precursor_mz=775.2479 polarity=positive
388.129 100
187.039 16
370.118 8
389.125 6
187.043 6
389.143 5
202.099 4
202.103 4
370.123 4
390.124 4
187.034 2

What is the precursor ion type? [2M+H]+. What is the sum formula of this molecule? C22H17N3O4. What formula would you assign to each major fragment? 388.129 C22H18N3O4+; 370.118 C22H16N3O3+; 202.099 C11H12N3O+; 187.039 C11H7O3+. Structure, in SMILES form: Cc1cc(=O)[nH]c(-c2cccc(NC(=O)c3c(C)c4ccccc4oc3=O)c2)n1. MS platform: Bruker timsTOF Pro 2. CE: 40 eV. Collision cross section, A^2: 270.2.
